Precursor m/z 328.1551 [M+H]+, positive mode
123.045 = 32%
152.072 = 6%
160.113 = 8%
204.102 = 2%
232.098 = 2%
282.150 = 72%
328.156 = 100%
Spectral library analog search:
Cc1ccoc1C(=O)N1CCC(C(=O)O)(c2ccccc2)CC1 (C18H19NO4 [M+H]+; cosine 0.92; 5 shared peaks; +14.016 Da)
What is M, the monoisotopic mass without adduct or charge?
327.1471
Which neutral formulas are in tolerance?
C12H21N7O2S (+0.2 ppm), C14H24F3NO2S (-0.5 ppm), C12H18F5N5 (-1.3 ppm), C19H21NO4 (+2.3 ppm); 38 CHNOPSFCl formulas within 10 ppm
Deduce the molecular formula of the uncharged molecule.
C19H21NO4
Tentative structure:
Cc1cc(C(=O)N2CCC(C(=O)O)(c3ccccc3)CC2)oc1C
MS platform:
Bruker timsTOF Pro 2
Which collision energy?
20 eV
Collision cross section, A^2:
181.3
